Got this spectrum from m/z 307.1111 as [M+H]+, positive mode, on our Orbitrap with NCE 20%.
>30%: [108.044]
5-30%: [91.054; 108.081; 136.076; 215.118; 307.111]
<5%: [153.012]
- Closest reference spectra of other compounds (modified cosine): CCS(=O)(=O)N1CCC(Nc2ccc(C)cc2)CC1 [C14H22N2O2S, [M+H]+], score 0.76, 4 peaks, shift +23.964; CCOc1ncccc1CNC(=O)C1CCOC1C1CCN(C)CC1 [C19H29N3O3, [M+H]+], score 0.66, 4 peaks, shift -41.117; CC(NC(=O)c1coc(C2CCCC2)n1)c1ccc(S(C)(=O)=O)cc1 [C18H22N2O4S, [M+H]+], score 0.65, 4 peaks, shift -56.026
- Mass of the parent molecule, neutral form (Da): 306.1038
- Which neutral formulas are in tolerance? C15H18N2O3S (0.0 ppm), C15H15F5O (-1.6 ppm), C13H20FO5P (+1.9 ppm), C11H21ClF2O5 (-2.4 ppm), C16H11FN6 (+2.9 ppm); 26 CHNOPSFCl formulas within 5 ppm
- Which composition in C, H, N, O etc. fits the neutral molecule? C15H18N2O3S
- Can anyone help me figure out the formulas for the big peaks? 108.081 C7H10N+, 108.044 C6H6NO+, 91.054 C7H7+
- Propose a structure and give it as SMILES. CCOc1ncccc1CNS(=O)(=O)Cc1ccccc1
- Chemical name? N-[(2-ETHOXYPYRIDIN-3-YL)METHYL]-1-PHENYLMETHANESULFONAMIDE
